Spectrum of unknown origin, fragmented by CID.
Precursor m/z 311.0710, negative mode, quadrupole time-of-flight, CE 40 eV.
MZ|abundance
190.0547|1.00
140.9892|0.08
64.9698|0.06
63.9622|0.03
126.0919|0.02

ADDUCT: [M-H]-
FORMULA: C13H16N2O5S
SMILES: CC12COCC1CN(S(=O)(=O)c1ccc(C(=O)O)nc1)C2
